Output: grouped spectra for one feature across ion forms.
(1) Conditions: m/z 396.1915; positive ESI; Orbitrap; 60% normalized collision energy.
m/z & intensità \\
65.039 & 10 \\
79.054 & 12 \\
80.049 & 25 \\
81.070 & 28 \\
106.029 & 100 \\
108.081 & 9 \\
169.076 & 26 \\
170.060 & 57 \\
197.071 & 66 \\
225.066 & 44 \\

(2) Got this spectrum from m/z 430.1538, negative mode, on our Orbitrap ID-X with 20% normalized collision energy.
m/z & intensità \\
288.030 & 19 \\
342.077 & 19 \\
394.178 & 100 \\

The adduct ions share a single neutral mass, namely 395.1842 from 396.1915 as [M+H]+, 395.1844 from 430.1538 as [M+Cl]-.
{"formula": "C22H25N3O4", "fragments": "from the [M+H]+ precursor, 225.066 C13H9N2O2+, 197.071 C12H9N2O+, 169.076 C11H9N2+, 106.029 C6H4NO+, 81.070 C6H9+", "smiles": "CCOC1CC(NC(=O)c2cccc(NC(=O)c3cccnc3)c2)C12CCCO2"}
